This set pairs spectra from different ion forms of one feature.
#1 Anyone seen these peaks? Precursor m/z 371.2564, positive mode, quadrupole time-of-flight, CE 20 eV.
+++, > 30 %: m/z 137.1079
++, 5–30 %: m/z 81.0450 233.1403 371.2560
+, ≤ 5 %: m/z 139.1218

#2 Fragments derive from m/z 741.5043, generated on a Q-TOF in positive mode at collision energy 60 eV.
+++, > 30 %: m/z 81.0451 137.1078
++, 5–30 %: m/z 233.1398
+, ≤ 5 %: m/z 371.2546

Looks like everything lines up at 370.2491 from 371.2564 as [M+H]+, 370.2485 from 741.5043 as [2M+H]+ neutral.
Question: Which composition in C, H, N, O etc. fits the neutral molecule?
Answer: C20H30N6O
Question: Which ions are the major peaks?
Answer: from the [M+H]+ precursor, 233.1403 C12H17N4O+; 137.1079 C8H13N2+; 81.0450 C4H5N2+
Question: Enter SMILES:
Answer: CC(C)(C)n1cc(CN2CCN(C(=O)c3[nH]nc4c3CCCC4)CC2)cn1
Question: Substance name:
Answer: 3-{4-[(1-tert-butyl-1H-pyrazol-4-yl)methyl]piperazine-1-carbonyl}-4,5,6,7-tetrahydro-2H-indazole
